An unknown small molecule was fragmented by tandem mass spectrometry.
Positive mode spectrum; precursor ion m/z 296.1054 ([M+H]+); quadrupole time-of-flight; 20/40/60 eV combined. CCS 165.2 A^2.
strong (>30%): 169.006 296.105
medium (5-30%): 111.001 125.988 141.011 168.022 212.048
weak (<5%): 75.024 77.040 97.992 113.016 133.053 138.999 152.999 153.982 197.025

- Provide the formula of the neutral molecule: C15H18ClNO3
- Annotated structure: COc1cc(Cl)ccc1C(=O)N1CCOCC1C1CC1
